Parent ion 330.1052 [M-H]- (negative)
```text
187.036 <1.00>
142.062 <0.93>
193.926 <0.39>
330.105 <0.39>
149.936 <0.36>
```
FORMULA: C12H21N5O2S2
CLASS: Thiazoles
SMILES: CNC(=C[N+](=O)[O-])NCCSCc1csc(CN(C)C)n1
NAME: Axid Ar
INSTRUMENT: Orbitrap ID-X
COLLISION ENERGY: NCE 15
